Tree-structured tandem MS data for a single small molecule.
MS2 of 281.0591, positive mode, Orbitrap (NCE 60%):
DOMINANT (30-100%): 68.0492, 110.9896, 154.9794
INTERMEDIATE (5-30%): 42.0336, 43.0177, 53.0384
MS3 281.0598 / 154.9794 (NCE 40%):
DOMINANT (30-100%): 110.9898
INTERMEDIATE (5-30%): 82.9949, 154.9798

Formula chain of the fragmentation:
C12H13N2O4S+, minus C6H10N2O gives C6H3O3S+
Adduct	[M+H]+
Formula	C12H12N2O4S
Smiles	Cc1noc(C)c1CNC(=O)c1ccc(C(=O)O)s1
Name	5-{[(3,5-dimethyl-1,2-oxazol-4-yl)methyl]carbamoyl}thiophene-2-carboxylic acid
